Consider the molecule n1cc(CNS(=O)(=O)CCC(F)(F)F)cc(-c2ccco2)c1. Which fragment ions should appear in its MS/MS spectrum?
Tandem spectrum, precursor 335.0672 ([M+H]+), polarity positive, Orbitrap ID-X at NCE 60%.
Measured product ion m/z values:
90.0461 <2.3%> 117.0572 <2.8%> 130.0650 <2.8%> 145.0522 <100.0%> 146.0599 <11.9%> 158.0601 <4.7%> 159.0678 <3.5%> 173.0711 <92.5%> 174.0789 <19.5%> 175.0867 <15.0%> 177.0422 <20.2%>
